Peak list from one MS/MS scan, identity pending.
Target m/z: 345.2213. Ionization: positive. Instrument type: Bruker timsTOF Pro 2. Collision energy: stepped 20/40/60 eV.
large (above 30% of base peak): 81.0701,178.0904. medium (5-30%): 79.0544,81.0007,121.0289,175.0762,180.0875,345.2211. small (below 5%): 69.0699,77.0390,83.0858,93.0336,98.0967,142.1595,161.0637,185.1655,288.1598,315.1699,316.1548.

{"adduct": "[M+H]+", "formula": "C17H32N2O3S", "name": "3-[(2-ethylcyclohexyl)methyl]-1-[(1s,4s)-4-methanesulfonylcyclohexyl]urea", "smiles": "CCC1CCCCC1CNC(=O)NC1CCC(S(C)(=O)=O)CC1"}
